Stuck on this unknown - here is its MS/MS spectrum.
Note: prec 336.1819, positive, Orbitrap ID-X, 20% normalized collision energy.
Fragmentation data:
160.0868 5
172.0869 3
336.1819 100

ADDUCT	[M+H]+
FORMULA	C19H21N5O
SMILES	CN(C)c1cccc(C(=O)NCc2cc(-c3cccnc3)nn2C)c1
